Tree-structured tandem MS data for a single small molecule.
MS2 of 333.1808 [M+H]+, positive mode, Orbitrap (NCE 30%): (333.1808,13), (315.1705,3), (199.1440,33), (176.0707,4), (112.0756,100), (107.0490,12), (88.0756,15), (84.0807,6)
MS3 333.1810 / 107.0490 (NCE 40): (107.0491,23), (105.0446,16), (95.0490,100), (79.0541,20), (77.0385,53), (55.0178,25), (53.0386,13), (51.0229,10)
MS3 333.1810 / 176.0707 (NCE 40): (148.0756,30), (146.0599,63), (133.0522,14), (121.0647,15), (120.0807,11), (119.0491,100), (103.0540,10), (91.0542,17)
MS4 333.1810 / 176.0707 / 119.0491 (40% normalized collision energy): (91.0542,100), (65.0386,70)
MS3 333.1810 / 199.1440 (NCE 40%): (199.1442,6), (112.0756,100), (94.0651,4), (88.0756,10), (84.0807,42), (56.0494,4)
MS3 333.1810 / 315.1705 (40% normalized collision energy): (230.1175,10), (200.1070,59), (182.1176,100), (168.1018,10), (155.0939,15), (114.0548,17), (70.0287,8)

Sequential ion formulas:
C18H25N2O4+, minus C11H18N2O3 gives C7H7O+
C18H25N2O4+, minus C8H15NO2 gives C10H10NO2+, minus C2H3NO gives C8H7O+
C18H25N2O4+, minus C8H6O2 gives C10H19N2O2+
C18H25N2O4+, minus H2O gives C18H23N2O3+
What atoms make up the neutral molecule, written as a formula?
C18H24N2O4
Structure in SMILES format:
O=C(Cc1cccc(O)c1)N1CCC(C(=O)N2CCOCC2)CC1
